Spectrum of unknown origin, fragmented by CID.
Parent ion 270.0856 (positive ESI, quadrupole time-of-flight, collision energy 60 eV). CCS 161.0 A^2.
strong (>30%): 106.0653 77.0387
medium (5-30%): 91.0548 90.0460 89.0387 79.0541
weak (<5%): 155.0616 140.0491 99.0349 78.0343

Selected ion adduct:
[M+H]+
Formula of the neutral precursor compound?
C12H10F3N3O
SMILES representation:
NC(=O)c1ccc(Cn2ccc(C(F)(F)F)n2)cc1
Compound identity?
4-{[3-(trifluoromethyl)-1H-pyrazol-1-yl]methyl}benzamide
